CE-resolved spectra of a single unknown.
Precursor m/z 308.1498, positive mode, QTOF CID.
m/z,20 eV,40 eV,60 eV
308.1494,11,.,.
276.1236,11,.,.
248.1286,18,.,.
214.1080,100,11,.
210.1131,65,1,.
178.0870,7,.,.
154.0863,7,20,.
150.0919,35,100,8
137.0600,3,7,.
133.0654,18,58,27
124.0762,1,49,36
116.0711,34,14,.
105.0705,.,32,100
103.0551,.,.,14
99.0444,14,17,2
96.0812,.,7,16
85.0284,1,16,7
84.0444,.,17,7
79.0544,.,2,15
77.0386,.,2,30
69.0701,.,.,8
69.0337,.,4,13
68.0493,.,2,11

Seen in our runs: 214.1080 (C10H16NO4+) tops the low-energy scan, 105.0705 (C8H9+) tops the high-energy scan.
Which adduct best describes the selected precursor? [M+H]+. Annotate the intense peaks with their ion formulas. 276.1236 C15H18NO4+, 248.1286 C14H18NO3+, 214.1080 C10H16NO4+, 210.1131 C11H16NO3+, 154.0863 C8H12NO2+, 150.0919 C9H12NO+, 133.0654 C9H9O+, 124.0762 C7H10NO+. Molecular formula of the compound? C16H21NO5. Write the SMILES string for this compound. COC(=O)C(C)(COc1ccccc1)NC(=O)C1CCOC1.
